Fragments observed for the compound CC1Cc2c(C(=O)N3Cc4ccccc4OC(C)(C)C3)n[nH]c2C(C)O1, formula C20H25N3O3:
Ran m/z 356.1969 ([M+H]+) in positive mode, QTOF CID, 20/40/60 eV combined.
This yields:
179.0817 100 C9H11N2O2+
250.1551 81 C13H20N3O2+
135.0554 52 C7H7N2O+
356.1967 12 C20H26N3O3+
107.0491 9 C7H7O+
67.0179 5 C4H3O+
77.0386 4 C6H5+
